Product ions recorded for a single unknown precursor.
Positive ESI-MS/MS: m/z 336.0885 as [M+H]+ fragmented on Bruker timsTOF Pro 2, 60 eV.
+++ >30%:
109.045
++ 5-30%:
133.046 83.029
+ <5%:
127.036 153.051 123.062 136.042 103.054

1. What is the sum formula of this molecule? C14H16F3NO3S
2. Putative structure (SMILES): O=C(CC(c1ccccc1)C(F)(F)F)NC1CCS(=O)(=O)C1
